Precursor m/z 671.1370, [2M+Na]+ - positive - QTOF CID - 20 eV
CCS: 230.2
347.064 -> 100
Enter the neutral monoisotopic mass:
324.0744
Neutral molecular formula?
C15H14F2N2O2S
